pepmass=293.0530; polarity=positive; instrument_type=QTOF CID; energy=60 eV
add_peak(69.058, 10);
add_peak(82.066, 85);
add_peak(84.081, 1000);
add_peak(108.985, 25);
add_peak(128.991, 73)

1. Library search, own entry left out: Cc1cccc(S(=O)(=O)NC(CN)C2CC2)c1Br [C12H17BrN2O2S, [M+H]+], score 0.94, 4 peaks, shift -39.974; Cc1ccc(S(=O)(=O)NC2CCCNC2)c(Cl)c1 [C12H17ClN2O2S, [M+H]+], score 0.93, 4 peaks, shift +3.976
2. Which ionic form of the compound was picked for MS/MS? [M+H]+
3. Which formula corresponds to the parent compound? C11H14ClFN2O2S
4. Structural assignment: O=S(=O)(NC1CCCNC1)c1cc(F)ccc1Cl
